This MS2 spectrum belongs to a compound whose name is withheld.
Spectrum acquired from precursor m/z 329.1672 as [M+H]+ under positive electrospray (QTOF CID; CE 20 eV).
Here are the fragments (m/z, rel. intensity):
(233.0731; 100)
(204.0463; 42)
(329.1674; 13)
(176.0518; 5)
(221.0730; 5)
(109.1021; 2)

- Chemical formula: C19H21FN2O2
- Functional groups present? amide, benzene ring, aryl fluoride
- Elucidated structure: CC1(C)CN(C(=O)Cc2coc(-c3ccc(F)cc3)n2)C1C1CC1
